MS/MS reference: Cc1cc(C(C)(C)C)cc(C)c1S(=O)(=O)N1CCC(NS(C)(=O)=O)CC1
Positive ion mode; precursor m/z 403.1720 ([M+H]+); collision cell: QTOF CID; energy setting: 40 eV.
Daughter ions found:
# >30%
161.133 [C12H17+]
# 5-30%
146.109 [C11H14+],133.102,119.086
# <5%
189.139,131.086,121.102,105.070 [C8H9+],82.065 [C5H8N+]
